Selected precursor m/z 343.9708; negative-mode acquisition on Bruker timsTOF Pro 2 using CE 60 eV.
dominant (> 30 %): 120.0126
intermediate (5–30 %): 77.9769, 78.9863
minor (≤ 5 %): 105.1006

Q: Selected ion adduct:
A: [M-H]-
Q: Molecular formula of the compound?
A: C11H12BrN3O3S
Q: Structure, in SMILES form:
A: S(C)(=O)(=O)NC(C)c1nc(-c2ccc(Br)cc2)no1
Q: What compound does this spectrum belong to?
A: N-{1-[3-(4-bromophenyl)-1,2,4-oxadiazol-5-yl]ethyl}methanesulfonamide
